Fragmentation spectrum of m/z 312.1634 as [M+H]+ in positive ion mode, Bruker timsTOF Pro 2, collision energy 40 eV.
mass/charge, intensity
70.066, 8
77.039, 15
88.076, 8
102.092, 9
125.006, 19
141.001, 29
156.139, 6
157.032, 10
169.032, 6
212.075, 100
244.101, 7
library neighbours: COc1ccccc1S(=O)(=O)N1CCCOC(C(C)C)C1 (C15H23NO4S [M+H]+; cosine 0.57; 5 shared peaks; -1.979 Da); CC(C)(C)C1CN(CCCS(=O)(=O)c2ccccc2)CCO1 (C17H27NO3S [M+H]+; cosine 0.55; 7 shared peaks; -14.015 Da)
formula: C16H25NO3S
fragments: 212.075 C10H14NO2S+, 157.032 C7H9O2S+, 141.001 C6H5O2S+, 125.006 C6H5OS+, 77.039 C6H5+
diagnostic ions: 77.039 = phenyl
smiles: C(CN(CCS(=O)(=O)c1ccccc1)C1CCCC1)OC
